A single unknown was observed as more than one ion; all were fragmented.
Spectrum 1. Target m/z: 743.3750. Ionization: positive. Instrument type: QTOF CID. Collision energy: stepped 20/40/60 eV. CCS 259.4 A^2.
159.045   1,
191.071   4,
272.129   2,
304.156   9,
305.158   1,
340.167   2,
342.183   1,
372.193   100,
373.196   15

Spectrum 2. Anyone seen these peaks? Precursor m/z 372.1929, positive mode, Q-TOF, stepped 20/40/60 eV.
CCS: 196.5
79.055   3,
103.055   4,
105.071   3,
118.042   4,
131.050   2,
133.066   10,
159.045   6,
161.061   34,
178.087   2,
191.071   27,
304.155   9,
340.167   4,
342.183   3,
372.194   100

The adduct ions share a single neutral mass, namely 371.1839 from 743.3750 as [2M+H]+; 371.1856 from 372.1929 as [M+H]+.
Give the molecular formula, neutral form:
C20H25N3O4
Assign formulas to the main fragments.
from the [2M+H]+ precursor, 372.193 C20H26N3O4+, 191.071 C11H11O3+
Annotation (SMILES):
COC1(c2cccc(C(=O)NC3CC(Cn4ccnc4)CC3O)c2)COC1
Common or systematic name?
rac-N-[(1R,2R)-2-hydroxy-4-[(1H-imidazol-1-yl)methyl]cyclopentyl]-3-(3-methoxyoxetan-3-yl)benzamide
